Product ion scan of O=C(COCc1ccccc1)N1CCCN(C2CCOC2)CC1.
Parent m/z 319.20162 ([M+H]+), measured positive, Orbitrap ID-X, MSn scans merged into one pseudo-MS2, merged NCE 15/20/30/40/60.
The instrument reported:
319.20122 647 C18H27N2O3+
227.13907 114 C11H19N2O3+
199.12280 54 C13H15N2+
168.12558 67 C9H16N2O+
102.05473 30 C4H8NO2+
91.05393 999 C7H7+
65.03841 128 C5H5+
